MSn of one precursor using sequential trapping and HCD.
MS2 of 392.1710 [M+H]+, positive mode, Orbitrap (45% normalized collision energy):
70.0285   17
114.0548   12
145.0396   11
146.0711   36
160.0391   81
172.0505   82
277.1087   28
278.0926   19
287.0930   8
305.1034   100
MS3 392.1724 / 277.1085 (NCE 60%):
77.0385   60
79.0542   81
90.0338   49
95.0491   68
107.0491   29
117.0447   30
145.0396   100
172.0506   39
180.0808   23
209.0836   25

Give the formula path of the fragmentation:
C21H22N5O3+, minus C5H9NO2 gives C16H13N4O+
{"formula": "C21H21N5O3", "smiles": "Cc1c(NC(=O)c2ccc(-n3cnnc3)cc2)cccc1C(=O)N1CCOCC1"}
